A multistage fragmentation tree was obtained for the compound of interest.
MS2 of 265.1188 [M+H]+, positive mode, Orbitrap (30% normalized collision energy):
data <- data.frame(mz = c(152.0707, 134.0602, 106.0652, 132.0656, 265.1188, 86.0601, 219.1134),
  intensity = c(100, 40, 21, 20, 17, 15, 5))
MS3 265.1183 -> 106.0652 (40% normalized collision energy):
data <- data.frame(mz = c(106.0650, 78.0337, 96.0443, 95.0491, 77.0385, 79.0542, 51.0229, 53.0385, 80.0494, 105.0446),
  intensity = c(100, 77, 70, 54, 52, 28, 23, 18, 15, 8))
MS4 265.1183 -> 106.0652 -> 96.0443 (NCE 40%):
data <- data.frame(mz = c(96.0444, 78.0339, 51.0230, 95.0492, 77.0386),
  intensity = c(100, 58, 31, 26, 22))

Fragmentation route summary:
C13H17N2O4+ -(C6H9NO4)-> C7H8N+
{"formula": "C13H16N2O4", "smiles": "O=C(O)C1COCCN1C(=O)CCc1cccnc1"}
